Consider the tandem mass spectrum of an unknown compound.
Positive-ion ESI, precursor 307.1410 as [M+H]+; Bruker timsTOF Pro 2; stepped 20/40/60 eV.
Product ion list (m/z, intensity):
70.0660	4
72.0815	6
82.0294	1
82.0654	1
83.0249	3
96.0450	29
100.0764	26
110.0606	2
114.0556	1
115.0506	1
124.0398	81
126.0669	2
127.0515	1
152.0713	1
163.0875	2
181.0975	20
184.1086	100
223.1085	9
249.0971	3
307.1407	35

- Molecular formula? C14H18N4O4
- Give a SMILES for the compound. Cc1noc(C2CN(C(=O)Cc3cc(C)on3)CC(C)O2)n1
